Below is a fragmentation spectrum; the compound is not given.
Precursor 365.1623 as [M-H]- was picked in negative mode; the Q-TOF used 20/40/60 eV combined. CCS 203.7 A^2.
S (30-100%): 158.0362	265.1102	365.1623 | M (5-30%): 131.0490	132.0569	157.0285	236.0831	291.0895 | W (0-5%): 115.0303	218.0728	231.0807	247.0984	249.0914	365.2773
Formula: C20H22N4O3
Rdbe: 12
Groups: amide; carbamate; benzene ring; pyrazole
Smiles: CC(C)(C)OC(=O)NCc1ccc(C(=O)Nc2cccc3cn[nH]c23)cc1
Name: tert-butyl N-({4-[(1H-indazol-7-yl)carbamoyl]phenyl}methyl)carbamate
